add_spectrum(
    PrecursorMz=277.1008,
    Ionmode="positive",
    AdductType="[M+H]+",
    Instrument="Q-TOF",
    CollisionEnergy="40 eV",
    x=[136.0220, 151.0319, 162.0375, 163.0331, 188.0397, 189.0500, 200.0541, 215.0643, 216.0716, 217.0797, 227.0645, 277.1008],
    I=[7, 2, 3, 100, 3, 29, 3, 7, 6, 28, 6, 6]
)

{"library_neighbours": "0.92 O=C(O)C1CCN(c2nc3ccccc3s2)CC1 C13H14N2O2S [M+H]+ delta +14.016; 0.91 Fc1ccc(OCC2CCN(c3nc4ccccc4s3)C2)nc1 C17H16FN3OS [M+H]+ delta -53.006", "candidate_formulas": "C12H10F2N6 (+0.1 ppm), C14H16N2O2S (+1.0 ppm), C12H21O3PS (-5.0 ppm), C11H18Cl2N4 (+9.7 ppm); 36 CHNOPSFCl formulas within 10 ppm", "formula": "C14H16N2O2S", "smiles": "O=C(NC1CC1)C1CSCN1C(=O)c1ccccc1", "name": "3-benzoyl-N-cyclopropyl-1,3-thiazolidine-4-carboxamide"}
